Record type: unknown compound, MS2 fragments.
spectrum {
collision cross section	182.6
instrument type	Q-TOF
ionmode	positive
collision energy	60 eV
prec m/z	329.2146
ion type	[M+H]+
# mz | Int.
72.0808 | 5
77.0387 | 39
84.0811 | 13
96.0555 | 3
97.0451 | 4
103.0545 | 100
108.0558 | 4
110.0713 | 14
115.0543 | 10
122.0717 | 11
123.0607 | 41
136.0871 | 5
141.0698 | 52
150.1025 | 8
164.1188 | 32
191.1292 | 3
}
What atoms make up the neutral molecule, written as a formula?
C19H25FN4
Functional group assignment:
tertiary amine; aniline nitrogen; benzene ring; piperazine; pyrazole; aryl fluoride
What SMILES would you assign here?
CC(c1ccc(F)cc1)N1CCN(c2cc(C3(C)CC3)n[nH]2)CC1
